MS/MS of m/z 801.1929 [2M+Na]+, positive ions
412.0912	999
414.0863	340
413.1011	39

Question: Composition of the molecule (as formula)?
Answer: C18H19ClF3NO3
Question: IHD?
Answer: 8
Question: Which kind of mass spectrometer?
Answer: Bruker timsTOF Pro 2
Question: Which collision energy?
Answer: 20 eV
Question: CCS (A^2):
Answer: 255.7
